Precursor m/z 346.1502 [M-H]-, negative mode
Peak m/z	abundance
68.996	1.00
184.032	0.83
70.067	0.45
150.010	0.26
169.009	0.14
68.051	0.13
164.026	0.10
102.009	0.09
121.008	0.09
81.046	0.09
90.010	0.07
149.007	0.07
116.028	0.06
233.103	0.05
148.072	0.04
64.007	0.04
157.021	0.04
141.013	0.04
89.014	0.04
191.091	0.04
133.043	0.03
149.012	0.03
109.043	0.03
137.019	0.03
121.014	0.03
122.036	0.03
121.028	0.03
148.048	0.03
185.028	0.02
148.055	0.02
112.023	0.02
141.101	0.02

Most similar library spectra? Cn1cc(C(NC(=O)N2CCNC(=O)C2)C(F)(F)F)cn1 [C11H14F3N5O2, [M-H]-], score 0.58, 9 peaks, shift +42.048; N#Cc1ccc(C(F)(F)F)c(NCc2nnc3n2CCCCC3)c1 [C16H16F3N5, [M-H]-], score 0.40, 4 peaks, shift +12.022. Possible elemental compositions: C9H26FN7O2S2 (+0.4 ppm), C14H20F3N5O2 (+1.6 ppm), C10H22N9O3P (-2.4 ppm), C17H27F2NS2 (+6.3 ppm), C9H23F2N7O3S (+6.8 ppm); 50 CHNOPSFCl formulas within 10 ppm. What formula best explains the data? C14H20F3N5O2. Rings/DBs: 6. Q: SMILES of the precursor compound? CC(=O)N1CCCN(C(=O)NC(c2cnn(C)c2)C(F)(F)F)CC1. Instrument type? Bruker timsTOF Pro 2. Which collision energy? 60 eV. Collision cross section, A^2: 174.8.
